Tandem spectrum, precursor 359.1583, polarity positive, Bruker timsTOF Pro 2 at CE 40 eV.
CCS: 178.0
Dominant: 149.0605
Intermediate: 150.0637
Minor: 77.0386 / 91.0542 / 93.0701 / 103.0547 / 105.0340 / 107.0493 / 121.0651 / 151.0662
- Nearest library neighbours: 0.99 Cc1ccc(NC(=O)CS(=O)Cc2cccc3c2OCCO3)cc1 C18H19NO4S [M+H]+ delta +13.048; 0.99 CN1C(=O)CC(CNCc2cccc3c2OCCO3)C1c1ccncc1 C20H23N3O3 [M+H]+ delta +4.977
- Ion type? [M+H]+
- Candidate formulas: C17H21F3N2O3 (+1.7 ppm), C11H23FN4O8 (+2.9 ppm), C12H22N8O3S (-7.1 ppm), C13H26O11 (+9.8 ppm); 75 CHNOPSFCl formulas within 10 ppm
- What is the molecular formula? C17H21F3N2O3
- Annotated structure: CC(=O)N1CC(NCc2cccc3c2OCCO3)CCC1C(F)(F)F
- Which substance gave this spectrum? 1-(5-{[(2,3-dihydro-1,4-benzodioxin-5-yl)methyl]amino}-2-(trifluoromethyl)piperidin-1-yl)ethan-1-one
